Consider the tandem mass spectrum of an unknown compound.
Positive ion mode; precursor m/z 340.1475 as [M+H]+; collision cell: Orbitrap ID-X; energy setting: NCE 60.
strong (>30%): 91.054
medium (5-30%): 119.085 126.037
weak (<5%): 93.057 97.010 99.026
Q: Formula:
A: C19H21N3OS
Q: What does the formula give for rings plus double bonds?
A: 11
Q: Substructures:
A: amide; benzene ring; thiophene; pyrazole
Q: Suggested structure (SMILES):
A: CCC(C(=O)NCC(c1ccsc1)n1cccn1)c1ccccc1
